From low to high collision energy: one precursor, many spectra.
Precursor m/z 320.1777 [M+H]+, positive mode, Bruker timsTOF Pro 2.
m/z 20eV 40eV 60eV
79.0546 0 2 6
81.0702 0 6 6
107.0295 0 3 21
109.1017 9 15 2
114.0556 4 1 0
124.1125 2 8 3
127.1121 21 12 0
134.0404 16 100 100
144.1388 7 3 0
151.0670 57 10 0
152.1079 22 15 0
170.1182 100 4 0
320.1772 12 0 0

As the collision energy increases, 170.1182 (C9H16NO2+) gives way to 134.0404 (C8H5FN+) as the dominant ion.
Annotate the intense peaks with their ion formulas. 170.1182 C9H16NO2+; 151.0670 C8H8FN2+; 134.0404 C8H5FN+; 127.1121 C8H15O+; 109.1017 C8H13+; 107.0295 C7H4F+
What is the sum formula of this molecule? C17H22FN3O2
Propose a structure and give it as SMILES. N#Cc1ccc(F)c(CNC(=O)NCCCC2CCCCO2)c1
